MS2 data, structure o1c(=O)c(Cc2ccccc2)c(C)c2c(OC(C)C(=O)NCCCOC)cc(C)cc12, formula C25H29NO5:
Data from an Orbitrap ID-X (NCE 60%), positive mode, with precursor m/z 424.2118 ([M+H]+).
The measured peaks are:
113.0831 100 C6H11NO+
203.0703 95 C12H11O3+
58.0648 86 C3H8N+
91.0538 74 C7H7+
112.0753 66 C6H10NO+
84.0440 22 C4H6NO+
55.0175 17 C3H3O+
116.1066 17 C6H14NO+
175.0753 16 C11H11O2+
84.0804 15 C5H10N+
87.0674 12 C4H9NO+
56.0492 11 C3H6N+
74.0596 9 C3H8NO+
229.0859 7 C14H13O3+
57.0570 6 C3H7N+
71.0487 6 C4H7O+
85.0518 5 C4H7NO+
130.0858 4 C6H12NO2+
279.1021 3
86.0596 3 C4H8NO+
